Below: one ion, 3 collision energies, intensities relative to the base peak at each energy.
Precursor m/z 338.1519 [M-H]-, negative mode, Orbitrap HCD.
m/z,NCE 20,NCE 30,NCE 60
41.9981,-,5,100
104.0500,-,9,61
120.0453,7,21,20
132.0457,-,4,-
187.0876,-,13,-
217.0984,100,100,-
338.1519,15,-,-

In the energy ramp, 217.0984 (C12H13N2O2-) starts as the base peak and 41.9981 (CNO-) ends as it.
Fragments: 217.0984 C12H13N2O2-; 187.0876 C11H11N2O-; 120.0453 C7H6NO-; 104.0500 C7H6N-; 41.9981 CNO-
Formula: C19H21N3O3
Smiles: O=C(NC(Cc1cccnc1)C(=O)NC1CCOC1)c1ccccc1
